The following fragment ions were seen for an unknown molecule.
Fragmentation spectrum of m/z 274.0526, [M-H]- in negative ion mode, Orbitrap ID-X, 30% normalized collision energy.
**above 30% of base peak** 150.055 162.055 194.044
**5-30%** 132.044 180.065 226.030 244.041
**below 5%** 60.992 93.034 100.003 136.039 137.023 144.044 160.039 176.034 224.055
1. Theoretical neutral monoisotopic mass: 275.0605
2. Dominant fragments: 194.044 C9H8NO4-; 162.055 C9H8NO2-; 150.055 C8H8NO2-
3. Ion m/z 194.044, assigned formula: C9H8NO4-
4. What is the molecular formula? C11H11F2NO5
5. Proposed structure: c1ccc(C(=O)NC(CO)C(=O)O)c(OC(F)F)c1
